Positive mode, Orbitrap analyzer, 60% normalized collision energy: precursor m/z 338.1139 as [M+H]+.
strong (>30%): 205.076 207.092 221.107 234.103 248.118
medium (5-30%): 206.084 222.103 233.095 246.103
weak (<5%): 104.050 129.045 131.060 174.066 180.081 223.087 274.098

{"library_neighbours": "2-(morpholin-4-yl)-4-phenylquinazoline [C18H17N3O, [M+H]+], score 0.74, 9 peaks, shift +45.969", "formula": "C18H15N3O4", "fragments": "248.118 C16H14N3+, 234.103 C15H12N3+, 205.076 C14H9N2+", "groups": "carboxylic acid; benzene ring; pyrimidine", "smiles": "O=C(O)CC(Nc1nc(-c2ccccc2)nc2ccccc12)C(=O)O"}
